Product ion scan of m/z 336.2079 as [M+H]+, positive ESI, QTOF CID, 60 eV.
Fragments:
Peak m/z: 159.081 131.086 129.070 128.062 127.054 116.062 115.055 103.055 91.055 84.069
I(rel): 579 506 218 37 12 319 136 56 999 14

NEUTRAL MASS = 335.1998
PRECURSOR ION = C21H26N3O+
FORMULA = C21H25N3O
SMILES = O=C(c1ccc2c(c1)CCCC2)N1CCN(Cc2ccccn2)CC1
NAME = 1-[(pyridin-2-yl)methyl]-4-(5,6,7,8-tetrahydronaphthalene-2-carbonyl)piperazine
